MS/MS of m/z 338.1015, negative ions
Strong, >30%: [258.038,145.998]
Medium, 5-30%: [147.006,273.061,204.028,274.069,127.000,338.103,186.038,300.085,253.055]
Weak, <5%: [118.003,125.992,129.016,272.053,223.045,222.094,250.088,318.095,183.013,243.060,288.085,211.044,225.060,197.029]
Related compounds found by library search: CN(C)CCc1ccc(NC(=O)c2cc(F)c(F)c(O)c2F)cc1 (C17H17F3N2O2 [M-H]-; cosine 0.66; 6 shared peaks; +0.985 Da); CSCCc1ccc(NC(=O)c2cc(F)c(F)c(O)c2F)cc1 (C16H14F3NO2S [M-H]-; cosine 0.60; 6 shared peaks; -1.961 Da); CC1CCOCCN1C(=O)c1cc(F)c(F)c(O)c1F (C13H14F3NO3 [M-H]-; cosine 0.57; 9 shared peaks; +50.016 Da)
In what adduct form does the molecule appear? [M-H]-
Monoisotopic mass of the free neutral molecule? 339.1082
Possible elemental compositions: C12H22FN3O3S2 (+0.3 ppm), C17H16F3NO3 (+1.6 ppm), C11H17F3N5O2P (+4.7 ppm), C8H21F3N5O2PS (-5.3 ppm); 70 CHNOPSFCl formulas within 10 ppm
Predicted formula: C17H16F3NO3
Molecular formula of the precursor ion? C17H15F3NO3-
Assign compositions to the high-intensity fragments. 274.069 C15H10F2NO2-; 273.061 C15H9F2NO2-; 258.038 C14H6F2NO2-; 204.028 C8H5F3NO2-; 186.038 C8H6F2NO2-; 147.006 C6H2F3O-; 145.998 C6HF3O-; 127.000 C6HF2O-
Which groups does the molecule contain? amide, phenol, alcohol, benzene ring, aryl fluoride
Annotated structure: CN(C(=O)c1cc(F)c(F)c(O)c1F)C(CCO)c1ccccc1
Which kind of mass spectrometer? Bruker timsTOF Pro 2
CE: 40 eV
CCS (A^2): 175.0
